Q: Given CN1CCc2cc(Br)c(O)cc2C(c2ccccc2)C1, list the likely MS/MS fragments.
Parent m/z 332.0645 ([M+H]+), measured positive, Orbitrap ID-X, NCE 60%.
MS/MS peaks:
44.0493 48 C2H6N+
58.0649 6 C3H8N+
91.0539 100 C7H7+
105.0696 10 C8H9+
120.0567 13 C8H8O+
131.0489 9 C9H7O+
144.0568 23 C10H8O+
184.9598 6 C7H6BrO+
198.9756 4 C8H8BrO+
207.0808 18 C15H11O+
221.0965 6 C16H13O+
222.1043 9 C16H14O+
